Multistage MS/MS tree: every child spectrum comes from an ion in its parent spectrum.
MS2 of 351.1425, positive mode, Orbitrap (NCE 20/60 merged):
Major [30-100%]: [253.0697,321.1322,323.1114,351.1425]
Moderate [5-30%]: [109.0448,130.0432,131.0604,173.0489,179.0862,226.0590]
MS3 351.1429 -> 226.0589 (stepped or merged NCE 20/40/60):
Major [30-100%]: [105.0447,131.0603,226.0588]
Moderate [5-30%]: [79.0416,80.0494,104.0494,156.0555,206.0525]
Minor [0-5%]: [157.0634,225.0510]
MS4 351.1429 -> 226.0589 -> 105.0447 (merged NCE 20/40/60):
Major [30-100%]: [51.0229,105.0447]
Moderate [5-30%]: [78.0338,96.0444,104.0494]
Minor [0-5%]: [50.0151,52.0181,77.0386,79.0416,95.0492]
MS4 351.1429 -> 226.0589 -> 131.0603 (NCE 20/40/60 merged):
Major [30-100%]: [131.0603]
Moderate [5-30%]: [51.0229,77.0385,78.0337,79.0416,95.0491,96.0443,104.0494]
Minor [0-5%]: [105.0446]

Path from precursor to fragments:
C17H18F3N4O+ -(C7H11NO)-> C10H7F3N3+
1. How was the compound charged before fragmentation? [M+H]+
2. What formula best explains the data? C17H17F3N4O
3. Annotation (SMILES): FC(F)(F)c1cc(N2CCC3(CCO3)CC2)nc(-c2ccncc2)n1
